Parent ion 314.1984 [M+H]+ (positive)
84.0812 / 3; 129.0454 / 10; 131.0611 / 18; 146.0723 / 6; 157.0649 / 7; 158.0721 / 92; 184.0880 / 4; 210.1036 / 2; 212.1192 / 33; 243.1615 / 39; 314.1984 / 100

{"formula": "C17H23N5O", "smiles": "CCNC(=O)N(C)C1CCN(c2ncnc3ccccc23)CC1", "instrument": "Bruker timsTOF Pro 2", "collision_energy": "stepped 20/40/60 eV", "ccs": "176.1"}
